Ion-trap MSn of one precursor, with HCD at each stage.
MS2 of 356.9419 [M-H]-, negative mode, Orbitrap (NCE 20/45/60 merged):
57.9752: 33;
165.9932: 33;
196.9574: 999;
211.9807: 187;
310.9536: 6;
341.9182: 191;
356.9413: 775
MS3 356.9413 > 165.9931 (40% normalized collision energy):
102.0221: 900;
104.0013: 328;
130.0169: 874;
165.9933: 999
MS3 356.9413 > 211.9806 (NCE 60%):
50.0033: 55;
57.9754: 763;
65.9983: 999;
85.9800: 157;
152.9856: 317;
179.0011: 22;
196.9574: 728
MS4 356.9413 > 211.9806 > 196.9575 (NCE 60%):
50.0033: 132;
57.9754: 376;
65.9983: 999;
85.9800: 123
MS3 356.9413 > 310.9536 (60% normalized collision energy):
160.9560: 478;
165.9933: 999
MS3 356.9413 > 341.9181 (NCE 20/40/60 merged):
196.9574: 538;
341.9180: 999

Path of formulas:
C14H8Cl3N2OS- -(C7H5Cl2S)-> C7H3ClN2O-
C14H8Cl3N2OS- -(CH2S)-> C13H6Cl3N2O-
C14H8Cl3N2OS- -(CH3)-> C13H5Cl3N2OS-
Q: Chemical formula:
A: C14H9Cl3N2OS
Q: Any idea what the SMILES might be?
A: CSc1nc2cc(Oc3cccc(Cl)c3Cl)c(Cl)cc2[nH]1
Q: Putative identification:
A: Triclabendazole
